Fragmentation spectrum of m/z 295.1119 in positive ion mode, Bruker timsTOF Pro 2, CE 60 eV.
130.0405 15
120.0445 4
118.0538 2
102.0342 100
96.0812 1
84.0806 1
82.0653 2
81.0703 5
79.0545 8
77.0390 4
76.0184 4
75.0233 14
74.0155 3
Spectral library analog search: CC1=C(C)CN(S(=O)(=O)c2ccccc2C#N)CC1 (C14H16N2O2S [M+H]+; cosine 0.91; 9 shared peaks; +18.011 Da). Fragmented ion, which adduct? [M+H]+. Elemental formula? C14H18N2O3S. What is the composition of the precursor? C14H19N2O3S+. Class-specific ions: 77.0390 = phenyl. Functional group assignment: nitrile; sulfonamide; benzene ring. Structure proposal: C(C1CCCCO1)N(C)S(=O)(=O)c1ccccc1C#N.
